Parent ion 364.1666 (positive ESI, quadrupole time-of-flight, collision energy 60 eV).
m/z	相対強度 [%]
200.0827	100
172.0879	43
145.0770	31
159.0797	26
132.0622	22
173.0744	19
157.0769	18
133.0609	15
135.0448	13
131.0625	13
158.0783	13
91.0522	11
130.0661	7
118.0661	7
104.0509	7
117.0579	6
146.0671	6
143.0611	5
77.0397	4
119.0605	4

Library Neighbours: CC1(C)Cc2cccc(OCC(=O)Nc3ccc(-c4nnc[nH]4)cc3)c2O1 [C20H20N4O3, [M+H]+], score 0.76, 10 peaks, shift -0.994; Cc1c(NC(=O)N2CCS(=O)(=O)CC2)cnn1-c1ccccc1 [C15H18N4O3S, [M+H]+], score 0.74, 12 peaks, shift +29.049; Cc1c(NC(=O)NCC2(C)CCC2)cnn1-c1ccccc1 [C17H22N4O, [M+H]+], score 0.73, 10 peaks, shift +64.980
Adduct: [M+H]+
Neutral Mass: 363.1583
Formula: C21H21N3O3
Precursor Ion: C21H22N3O3+
Fragments: 200.0827 C11H10N3O+, 172.0879 C10H10N3+, 159.0797 C11H11O+, 145.0770 C9H9N2+, 135.0448 C8H7O2+, 118.0661 C8H8N+, 117.0579 C8H7N+, 104.0509 C7H6N+
Smiles: CC1(C)Cc2cccc(OCC(=O)Nc3ccc(-n4cccn4)cc3)c2O1
